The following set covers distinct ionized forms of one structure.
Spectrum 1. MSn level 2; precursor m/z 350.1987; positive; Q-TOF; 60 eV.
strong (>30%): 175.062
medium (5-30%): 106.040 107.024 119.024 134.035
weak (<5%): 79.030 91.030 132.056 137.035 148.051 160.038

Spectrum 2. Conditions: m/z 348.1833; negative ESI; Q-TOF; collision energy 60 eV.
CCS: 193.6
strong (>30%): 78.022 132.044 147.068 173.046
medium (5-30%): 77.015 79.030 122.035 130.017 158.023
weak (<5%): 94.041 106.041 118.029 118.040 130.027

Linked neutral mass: 349.1914 from 350.1987 as [M+H]+; 349.1906 from 348.1833 as [M-H]-
Formula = C20H23N5O
Fragments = from the [M+H]+ precursor, 175.062 C8H7N4O+
Smiles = c1c(NC(=O)N2C(C)CC(c3ccccc3)C2C)ccc2nc(C)nn12
